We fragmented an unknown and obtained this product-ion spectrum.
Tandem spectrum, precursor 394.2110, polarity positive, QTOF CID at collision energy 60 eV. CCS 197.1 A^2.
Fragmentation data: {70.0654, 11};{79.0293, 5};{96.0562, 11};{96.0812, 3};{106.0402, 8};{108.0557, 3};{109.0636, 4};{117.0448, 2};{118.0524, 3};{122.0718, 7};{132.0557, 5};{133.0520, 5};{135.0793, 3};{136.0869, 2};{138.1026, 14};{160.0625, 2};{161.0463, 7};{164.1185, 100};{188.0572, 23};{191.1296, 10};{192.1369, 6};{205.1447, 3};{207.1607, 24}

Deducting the [M+H]+ adduct from the precursor gives 394.2110 - 1.0073 = 393.2037 Da.
At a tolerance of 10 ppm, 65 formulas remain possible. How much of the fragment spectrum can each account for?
C19H23N9O +3.0 ppm, 100%
C23H27N3O3 -3.9 ppm, 100%
C19H31N5S2 +4.2 ppm, 100%
While C19H23N9O and C23H27N3O3 explain an equal share of the peaks, the assignment goes to C19H23N9O (+3.0 ppm, RDBE 13).
Fragment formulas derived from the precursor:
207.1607 C11H19N4+, loss of C8H5N5O
191.1296 C10H15N4+, loss of C9H9N5O
188.0572 C8H6N5O+, loss of C11H18N4
164.1185 C9H14N3+, loss of C10H10N6O
138.1026 C7H12N3+, loss of C12H12N6O
96.0562 C4H6N3+, loss of C15H18N6O
70.0654 C4H8N+, loss of C15H16N8O
Portions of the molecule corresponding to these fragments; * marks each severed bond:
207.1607 *N1CCn2c(C3CCCC3)nnc2C1C
191.1296 *C1c2nnc(C3CCCC3)n2CCN1*
188.0572 *C(=O)Nc1cnn(-c2ncccn2)c1
138.1026 *c1nnc(C2CCCC2)n1*
Conclusion: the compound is CC1c2nnc(C3CCCC3)n2CCN1C(=O)Nc1cnn(-c2ncccn2)c1, formula C19H23N9O.
